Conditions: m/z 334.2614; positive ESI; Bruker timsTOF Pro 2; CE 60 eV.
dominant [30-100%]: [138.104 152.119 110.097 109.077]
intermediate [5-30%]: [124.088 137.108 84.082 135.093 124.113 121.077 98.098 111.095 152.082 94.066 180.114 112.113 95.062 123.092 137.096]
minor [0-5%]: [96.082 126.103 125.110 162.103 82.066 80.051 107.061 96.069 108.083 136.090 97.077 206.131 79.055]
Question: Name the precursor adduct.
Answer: [M+H]+
Question: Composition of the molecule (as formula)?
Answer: C18H31N5O
Question: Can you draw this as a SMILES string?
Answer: Cc1nn(C)c(C)c1NC(=O)C(C)N1CCC(N2CCCC2)CC1
